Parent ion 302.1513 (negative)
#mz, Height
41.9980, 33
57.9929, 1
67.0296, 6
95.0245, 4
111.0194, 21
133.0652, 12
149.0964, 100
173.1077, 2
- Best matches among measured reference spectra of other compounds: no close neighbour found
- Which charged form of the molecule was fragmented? [M-H]-
- Which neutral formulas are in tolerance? C16H21N3O3 (+0.9 ppm), C11H24F3N3OS (-2.1 ppm), C13H25ClF3NO (+3.0 ppm), C11H22ClN7O (+3.8 ppm), C14H26NO4P (-4.5 ppm); 11 CHNOPSFCl formulas within 5 ppm
- Which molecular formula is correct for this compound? C16H21N3O3
- Which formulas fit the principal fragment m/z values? 133.0652 C9H9O-, 111.0194 C4H3N2O2-, 41.9980 CNO-
- Proposed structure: Cc1nonc1NC(=O)C(C)Oc1ccc(C(C)(C)C)cc1
- MS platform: Orbitrap ID-X
- Which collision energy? NCE 60%
